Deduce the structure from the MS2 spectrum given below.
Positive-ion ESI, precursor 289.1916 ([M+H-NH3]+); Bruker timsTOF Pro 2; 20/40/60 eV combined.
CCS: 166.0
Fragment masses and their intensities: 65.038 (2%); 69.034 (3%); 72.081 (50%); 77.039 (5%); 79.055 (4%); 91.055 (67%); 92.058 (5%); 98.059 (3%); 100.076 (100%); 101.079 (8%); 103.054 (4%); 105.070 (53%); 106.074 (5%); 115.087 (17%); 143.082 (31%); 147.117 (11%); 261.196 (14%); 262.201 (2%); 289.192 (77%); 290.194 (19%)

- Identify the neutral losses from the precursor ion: CO (carbon monoxide) to 261.196
- Formula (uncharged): C17H27N3O2
- Structure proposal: CC(NC(=O)NCC(C)(C)C(N)=O)C(C)(C)c1ccccc1
